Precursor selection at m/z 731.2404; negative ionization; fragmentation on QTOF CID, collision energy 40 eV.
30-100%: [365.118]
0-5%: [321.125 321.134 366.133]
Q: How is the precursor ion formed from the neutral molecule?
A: [2M-H]-
Q: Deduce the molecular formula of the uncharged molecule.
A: C17H22N2O5S
Q: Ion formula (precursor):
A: C34H43N4O10S2-
